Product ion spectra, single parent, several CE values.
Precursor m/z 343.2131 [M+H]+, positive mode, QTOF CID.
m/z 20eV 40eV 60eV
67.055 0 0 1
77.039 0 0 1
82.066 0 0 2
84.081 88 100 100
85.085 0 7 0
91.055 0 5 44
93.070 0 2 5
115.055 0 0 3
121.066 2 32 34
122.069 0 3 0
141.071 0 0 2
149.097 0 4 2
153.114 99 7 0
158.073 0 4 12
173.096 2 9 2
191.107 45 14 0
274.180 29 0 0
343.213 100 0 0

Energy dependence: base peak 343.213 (C19H27N4O2+) at low CE -> 84.081 (C5H10N+) at high CE.
Q: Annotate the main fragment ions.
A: 274.180 C17H24NO2+; 191.107 C12H15O2+; 153.114 C7H13N4+; 121.066 C8H9O+; 91.055 C7H7+; 84.081 C5H10N+
Q: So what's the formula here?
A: C19H26N4O2
Q: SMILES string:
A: COc1ccccc1CC(C)CC(=O)N1CCCC(n2cncn2)C1
